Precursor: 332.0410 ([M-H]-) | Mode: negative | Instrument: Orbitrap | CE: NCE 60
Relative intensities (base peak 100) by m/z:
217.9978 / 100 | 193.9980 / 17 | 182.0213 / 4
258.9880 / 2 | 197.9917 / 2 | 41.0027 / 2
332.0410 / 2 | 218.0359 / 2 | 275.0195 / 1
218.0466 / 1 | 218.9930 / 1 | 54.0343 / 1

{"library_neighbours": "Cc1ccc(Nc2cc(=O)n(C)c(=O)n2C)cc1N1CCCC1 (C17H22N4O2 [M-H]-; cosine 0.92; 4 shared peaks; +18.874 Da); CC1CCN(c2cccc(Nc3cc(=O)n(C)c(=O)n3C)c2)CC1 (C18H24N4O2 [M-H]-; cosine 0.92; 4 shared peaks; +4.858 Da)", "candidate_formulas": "C11H15F4NO2S2 (+0.7 ppm), C10H8N9O3P (-1.5 ppm), C13H11ClF3N3O2 (-2.7 ppm), C8H8F5N5O4 (-4.1 ppm), C12H17ClN3O2PS (+4.5 ppm); 45 CHNOPSFCl formulas within 5 ppm", "formula": "C13H11ClF3N3O2", "precursor_ion": "C13H10ClF3N3O2-", "smiles": "Cn1c(Nc2ccc(Cl)c(C(F)(F)F)c2)cc(=O)n(C)c1=O"}
